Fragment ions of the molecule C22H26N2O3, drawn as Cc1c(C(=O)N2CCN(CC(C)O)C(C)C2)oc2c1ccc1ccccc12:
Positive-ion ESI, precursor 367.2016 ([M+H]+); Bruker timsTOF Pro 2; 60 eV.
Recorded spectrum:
- above 30% of base peak: 152.062 [C12H8+] / 153.070 [C12H9+] / 209.060 [C14H9O2+]
- 5-30%: 151.054 [C12H7+] / 165.070 [C13H9+]
- below 5%: 181.065 [C13H9O+]
Collision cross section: 196.1
